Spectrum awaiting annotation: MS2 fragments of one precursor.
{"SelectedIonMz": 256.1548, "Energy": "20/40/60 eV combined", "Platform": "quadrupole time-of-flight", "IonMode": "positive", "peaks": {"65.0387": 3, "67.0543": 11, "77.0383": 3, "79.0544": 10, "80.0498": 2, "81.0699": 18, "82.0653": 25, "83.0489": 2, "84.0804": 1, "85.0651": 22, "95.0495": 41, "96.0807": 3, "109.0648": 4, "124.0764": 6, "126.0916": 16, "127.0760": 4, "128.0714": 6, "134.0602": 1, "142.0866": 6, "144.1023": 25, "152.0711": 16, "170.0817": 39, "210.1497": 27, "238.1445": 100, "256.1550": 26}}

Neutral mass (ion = [M+H]+): 256.1548 - 1.0073 = 255.1475 Da.
Exam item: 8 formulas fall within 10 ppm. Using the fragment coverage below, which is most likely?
C13H21NO4 +1.8 ppm, 98%
C11H23F2NOS +2.7 ppm, 41%
C7H22N5O3P +5.9 ppm, 26%
C11H18FN5O -7.9 ppm, 42%
The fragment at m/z 128.0714 argues against C11H18FN5O, since only C13H21NO4 gives a fit, namely C6H10NO2+.
Fragments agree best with C13H21NO4, which has 4 rings plus double bonds and a +1.8 ppm error.
Product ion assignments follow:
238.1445 C13H20NO3+, loss of water (H2O)
210.1497 C12H20NO2+, loss of formic acid (or H2O + CO) (CH2O2)
170.0817 C8H12NO3+, loss of C5H10O
144.1023 C7H14NO2+, loss of C6H8O2
95.0495 C6H7O+, loss of C7H15NO3
85.0651 C5H9O+, loss of C8H13NO3
82.0653 C5H8N+, loss of C8H14O4
Fragment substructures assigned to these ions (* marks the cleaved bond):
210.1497 *CC1CCN(C(=O)C2(O)CCCC2)CC1
170.0817 *C(=O)N1CCC(CC(=O)O)CC1
144.1023 *N1CCC(CC(=O)O)CC1
95.0495 *C(=O)C1(*)CCCC1
Formula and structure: C13H21NO4; O=C(O)CC1CCN(C(=O)C2(O)CCCC2)CC1
